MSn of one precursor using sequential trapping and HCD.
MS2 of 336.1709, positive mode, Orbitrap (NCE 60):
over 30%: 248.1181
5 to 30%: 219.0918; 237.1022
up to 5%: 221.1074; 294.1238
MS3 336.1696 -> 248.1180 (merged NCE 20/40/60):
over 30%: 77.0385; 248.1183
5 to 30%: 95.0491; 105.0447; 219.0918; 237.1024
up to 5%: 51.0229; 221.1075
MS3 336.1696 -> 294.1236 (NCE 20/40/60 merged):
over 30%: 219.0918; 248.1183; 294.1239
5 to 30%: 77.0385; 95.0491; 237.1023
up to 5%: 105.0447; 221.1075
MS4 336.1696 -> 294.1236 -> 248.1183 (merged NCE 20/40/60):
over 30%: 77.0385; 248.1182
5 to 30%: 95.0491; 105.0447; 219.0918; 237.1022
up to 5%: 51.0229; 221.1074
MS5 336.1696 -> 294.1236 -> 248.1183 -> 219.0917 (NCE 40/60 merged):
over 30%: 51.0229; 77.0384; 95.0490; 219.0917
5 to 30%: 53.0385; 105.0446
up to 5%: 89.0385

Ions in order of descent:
C20H22N3O2+ -(C4H8O2)-> C16H14N3+
C20H22N3O2+ -(C3H6)-> C17H16N3O2+ -(CH2O2)-> C16H14N3+ -(CH3N)-> C15H11N2+
Q: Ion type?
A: [M+H]+
Q: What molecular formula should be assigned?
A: C20H21N3O2
Q: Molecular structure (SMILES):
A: C(=O)(CNc1nc(-c2ccccc2)c2cc(C)ccc2n1)OC(C)C
Q: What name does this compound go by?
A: isopropyl [(6-methyl-4-phenyl-2-quinazolinyl)amino]acetate
